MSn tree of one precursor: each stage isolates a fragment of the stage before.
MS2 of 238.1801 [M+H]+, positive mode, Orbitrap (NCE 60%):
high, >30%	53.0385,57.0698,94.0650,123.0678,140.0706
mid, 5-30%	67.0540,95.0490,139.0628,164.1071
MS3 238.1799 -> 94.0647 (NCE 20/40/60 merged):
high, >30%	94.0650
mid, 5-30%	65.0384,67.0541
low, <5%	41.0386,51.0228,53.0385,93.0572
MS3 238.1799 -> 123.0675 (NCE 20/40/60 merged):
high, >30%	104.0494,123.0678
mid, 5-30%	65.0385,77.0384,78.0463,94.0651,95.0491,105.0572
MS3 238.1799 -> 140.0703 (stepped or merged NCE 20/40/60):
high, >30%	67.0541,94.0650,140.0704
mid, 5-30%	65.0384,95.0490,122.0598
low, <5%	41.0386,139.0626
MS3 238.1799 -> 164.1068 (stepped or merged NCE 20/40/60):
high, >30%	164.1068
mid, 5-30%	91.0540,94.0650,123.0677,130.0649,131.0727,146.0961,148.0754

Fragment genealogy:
C14H24NO2+ -(C8H16O2)-> C6H8N+
C14H24NO2+ -(C7H15O)-> C7H9NO+
C14H24NO2+ -(C7H14)-> C7H10NO2+
C14H24NO2+ -(C4H10O)-> C10H14NO+
formula	C14H23NO2
class	Organoheterocyclic compounds > Pyridines and derivatives > Hydropyridines
smiles	Cc1cc(CC(C)CC(C)(C)C)n(O)c(=O)c1
name	Piroctone
